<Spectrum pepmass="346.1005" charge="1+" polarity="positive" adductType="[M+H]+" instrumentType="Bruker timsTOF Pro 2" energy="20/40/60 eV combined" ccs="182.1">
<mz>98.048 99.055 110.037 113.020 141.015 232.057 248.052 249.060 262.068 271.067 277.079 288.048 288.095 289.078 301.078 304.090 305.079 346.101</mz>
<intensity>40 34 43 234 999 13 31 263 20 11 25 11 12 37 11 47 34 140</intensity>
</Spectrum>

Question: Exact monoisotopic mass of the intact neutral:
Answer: 345.0925
Question: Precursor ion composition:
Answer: C17H14F2N3O3+
Question: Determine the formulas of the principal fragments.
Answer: 249.060 C13H9F2NO2+; 141.015 C7H3F2O+; 113.020 C6H3F2+
Question: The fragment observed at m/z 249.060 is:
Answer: C13H9F2NO2+
Question: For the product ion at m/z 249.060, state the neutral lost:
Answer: C4H5N2O
Question: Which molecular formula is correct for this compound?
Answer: C17H13F2N3O3
Question: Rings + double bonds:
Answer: 12
Question: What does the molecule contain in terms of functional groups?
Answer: amide, benzene ring, aryl fluoride
Question: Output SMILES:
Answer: Cc1noc(COc2ccc(NC(=O)c3cc(F)ccc3F)cc2)n1
